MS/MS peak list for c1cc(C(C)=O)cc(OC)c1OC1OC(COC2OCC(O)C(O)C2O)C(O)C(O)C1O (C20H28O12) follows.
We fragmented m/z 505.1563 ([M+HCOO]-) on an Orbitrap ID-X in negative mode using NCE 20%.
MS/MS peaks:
mz <- c(59.0138, 71.0138, 89.0244, 101.0245, 113.0245, 125.0245, 131.0350, 149.0456, 165.0557, 191.0559, 233.0659, 293.0865)
rel <- c(10, 13, 32, 6, 6, 15, 16, 27, 35, 9, 5, 100)
